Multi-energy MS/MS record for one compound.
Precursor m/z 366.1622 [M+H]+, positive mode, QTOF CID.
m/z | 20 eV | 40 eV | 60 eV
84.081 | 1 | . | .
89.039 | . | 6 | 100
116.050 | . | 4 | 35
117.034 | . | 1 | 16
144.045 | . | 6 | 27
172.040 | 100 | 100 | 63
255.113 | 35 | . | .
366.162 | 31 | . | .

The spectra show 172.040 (C10H6NO2+) as the strongest signal at low energy, with 89.039 (C7H5+) taking its place at high energy.
Q: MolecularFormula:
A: C21H20FN3O2
Q: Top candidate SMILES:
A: n1coc(-c2ccc(C(=O)N3CCC(Nc4ccc(F)cc4)CC3)cc2)c1
